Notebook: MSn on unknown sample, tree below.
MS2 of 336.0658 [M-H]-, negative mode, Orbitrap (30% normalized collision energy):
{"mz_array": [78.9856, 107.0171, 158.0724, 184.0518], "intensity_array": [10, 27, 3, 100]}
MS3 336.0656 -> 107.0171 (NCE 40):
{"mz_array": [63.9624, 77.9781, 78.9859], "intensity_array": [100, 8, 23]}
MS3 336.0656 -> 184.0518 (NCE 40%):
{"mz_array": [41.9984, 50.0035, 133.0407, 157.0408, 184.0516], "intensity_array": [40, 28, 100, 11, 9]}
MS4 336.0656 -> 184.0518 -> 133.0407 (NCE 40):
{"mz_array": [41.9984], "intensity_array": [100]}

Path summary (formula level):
C14H14N3O5S- -(C11H7N3O3)-> C3H7O2S-
C14H14N3O5S- -(C4H8O4S)-> C10H6N3O- -(C3HN)-> C7H5N2O-
Q: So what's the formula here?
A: C14H15N3O5S
Q: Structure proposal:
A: CC(C(=O)Nc1cccc(-n2ccc(C(=O)O)n2)c1)S(C)(=O)=O
